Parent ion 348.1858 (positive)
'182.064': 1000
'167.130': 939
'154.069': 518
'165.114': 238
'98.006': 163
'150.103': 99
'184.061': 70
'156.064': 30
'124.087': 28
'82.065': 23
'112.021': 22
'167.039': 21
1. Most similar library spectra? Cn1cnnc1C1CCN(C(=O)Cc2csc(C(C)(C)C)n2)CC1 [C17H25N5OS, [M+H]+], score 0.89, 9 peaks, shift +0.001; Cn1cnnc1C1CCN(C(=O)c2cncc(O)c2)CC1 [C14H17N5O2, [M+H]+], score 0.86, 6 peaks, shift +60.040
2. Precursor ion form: [M+H]+
3. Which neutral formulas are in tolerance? C18H31Cl2NO (+0.7 ppm), C17H25N5OS (+1.6 ppm), C14H23F2N5O3 (+4.7 ppm), C16H29NO5S (+5.4 ppm), C19H23F2N3O (-6.9 ppm); 36 CHNOPSFCl formulas within 10 ppm
4. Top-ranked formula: C17H25N5OS
5. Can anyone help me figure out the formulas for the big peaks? 182.064 C9H12NOS+; 167.130 C8H15N4+; 165.114 C8H13N4+; 154.069 C8H12NS+; 98.006 C4H4NS+
6. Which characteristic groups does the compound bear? amide; piperidine; thiazole
7. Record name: 2-(2-tert-butyl-1,3-thiazol-4-yl)-1-[4-(5-methyl-1H-1,2,4-triazol-3-yl)piperidin-1-yl]ethan-1-one
8. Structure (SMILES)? Cc1nc(C2CCN(C(=O)Cc3csc(C(C)(C)C)n3)CC2)n[nH]1
9. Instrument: Bruker timsTOF Pro 2
10. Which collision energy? 40 eV
11. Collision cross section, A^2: 191.5
